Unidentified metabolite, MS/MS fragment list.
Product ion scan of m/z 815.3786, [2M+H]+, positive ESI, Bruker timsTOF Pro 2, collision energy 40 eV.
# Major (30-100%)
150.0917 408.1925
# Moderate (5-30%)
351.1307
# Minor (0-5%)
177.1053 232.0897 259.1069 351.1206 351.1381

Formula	C23H25N3O4
Smiles	COc1ccc(C)cc1N1CC(C(=O)Nc2cccc(C(=O)NC3CC3)c2)CC1=O
Name	N-[3-(cyclopropylcarbamoyl)phenyl]-1-(2-methoxy-5-methylphenyl)-5-oxopyrrolidine-3-carboxamide
